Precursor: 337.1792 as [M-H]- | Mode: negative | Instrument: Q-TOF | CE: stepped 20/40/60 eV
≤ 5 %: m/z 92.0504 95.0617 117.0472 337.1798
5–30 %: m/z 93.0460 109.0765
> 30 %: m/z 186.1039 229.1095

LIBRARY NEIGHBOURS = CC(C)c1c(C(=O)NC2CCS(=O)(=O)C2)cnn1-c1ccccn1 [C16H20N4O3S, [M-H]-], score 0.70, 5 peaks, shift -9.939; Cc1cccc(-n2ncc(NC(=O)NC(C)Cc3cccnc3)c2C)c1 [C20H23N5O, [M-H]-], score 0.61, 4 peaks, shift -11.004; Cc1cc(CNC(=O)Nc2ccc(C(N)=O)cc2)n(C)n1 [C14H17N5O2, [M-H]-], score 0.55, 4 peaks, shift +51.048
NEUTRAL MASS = 338.1855
FORMULA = C18H22N6O
PRECURSOR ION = C18H21N6O-
SMILES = c1ccc(-n2ncc(C(=O)NCc3nc(C)c(C)[nH]3)c2C(C)C)nc1
NAME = N-[(4,5-dimethyl-1H-imidazol-2-yl)methyl]-5-(propan-2-yl)-1-(pyridin-2-yl)-1H-pyrazole-4-carboxamide
